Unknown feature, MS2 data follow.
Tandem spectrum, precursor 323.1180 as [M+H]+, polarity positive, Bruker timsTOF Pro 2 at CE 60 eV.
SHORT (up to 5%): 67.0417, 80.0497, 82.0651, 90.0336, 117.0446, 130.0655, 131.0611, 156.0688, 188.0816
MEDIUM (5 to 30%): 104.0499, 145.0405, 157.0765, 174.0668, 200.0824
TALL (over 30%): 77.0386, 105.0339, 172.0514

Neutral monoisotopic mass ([M+H]+): 323.1180 - 1.0073 = 322.1107 Da
Accurate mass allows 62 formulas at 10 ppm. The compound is C14H18N4O3S (+2.4 ppm, 8 rings plus double bonds).
Assign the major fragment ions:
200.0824 C11H10N3O+, loss of C3H9NO2S
174.0668 C9H8N3O+, loss of C5H11NO2S
172.0514 C9H6N3O+, loss of C5H13NO2S
145.0405 C8H5N2O+, loss of C6H14N2O2S
77.0386 C6H5+, loss of C8H14N4O3S; phenyl
Matched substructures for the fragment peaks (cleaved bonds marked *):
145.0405 *c1noc(-c2ccccc2)n1
77.0386 *c1ccccc1
Note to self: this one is CS(=O)(=O)NC1CCCN(c2noc(-c3ccccc3)n2)C1, C14H18N4O3S.
